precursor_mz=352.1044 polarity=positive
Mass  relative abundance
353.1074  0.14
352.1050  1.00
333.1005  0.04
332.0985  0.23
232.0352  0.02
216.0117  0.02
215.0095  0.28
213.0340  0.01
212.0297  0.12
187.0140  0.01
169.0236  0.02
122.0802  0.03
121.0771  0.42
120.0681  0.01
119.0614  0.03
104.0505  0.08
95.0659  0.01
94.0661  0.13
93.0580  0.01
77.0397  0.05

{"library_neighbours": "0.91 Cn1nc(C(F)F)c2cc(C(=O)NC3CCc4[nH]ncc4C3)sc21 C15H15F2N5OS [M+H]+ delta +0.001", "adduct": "[M+H]+", "formula": "C15H15F2N5OS", "fragments": "332.0985 C15H15FN5OS+, 215.0095 C8H5F2N2OS+, 212.0297 C8H7FN3OS+", "groups": "amide, thiophene, imidazole, pyrazole", "smiles": "Cn1nc(C(F)F)c2cc(C(=O)NC3CCc4[nH]cnc4C3)sc21", "instrument": "Bruker timsTOF Pro 2", "collision_energy": "stepped 20/40/60 eV", "ccs": "189.2"}
